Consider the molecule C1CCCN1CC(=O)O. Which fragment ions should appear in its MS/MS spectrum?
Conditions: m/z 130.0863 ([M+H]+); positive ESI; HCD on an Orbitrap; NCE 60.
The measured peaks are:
BEGIN PEAKS
42.0337 = 0.39 C2H4N+
55.0540 = 0.23 C4H7+
56.0492 = 0.07 C3H6N+
70.0647 = 0.06 C4H8N+
84.0804 = 1.00 C5H10N+
END PEAKS
